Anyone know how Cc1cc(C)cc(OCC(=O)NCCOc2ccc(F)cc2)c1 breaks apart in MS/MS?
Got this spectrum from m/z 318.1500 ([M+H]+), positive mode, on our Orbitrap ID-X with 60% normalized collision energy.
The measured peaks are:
strong (>30%): 85.0518 [C4H7NO+] 135.0801 [C9H11O+] 318.1488 [C18H21FNO3+]
medium (5-30%): 56.0492 [C3H6N+] 91.0537 [C7H7+] 105.0695 [C8H9+] 123.0799 [C8H11O+] 141.0695 196.0751 197.0955 200.1066 224.1060
